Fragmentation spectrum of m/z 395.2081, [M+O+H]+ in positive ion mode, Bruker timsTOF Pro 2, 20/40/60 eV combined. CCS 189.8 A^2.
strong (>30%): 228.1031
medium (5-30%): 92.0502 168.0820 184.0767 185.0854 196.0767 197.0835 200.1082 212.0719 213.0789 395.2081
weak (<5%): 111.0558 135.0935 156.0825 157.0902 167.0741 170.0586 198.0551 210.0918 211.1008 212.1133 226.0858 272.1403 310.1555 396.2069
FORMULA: C22H26N4O2
FRAGMENTS: 228.1031 C14H14NO2+, 212.0719 C13H10NO2+, 196.0767 C13H10NO+, 168.0820 C12H10N+, 92.0502 C6H6N+
SMILES: c1ccnc(COc2ccc(OC)cc2CN2CCCC2c2cnn(C)c2)c1
NAME: 2-[(4-methoxy-2-{[2-(1-methyl-1H-pyrazol-4-yl)pyrrolidin-1-yl]methyl}phenoxy)methyl]pyridine
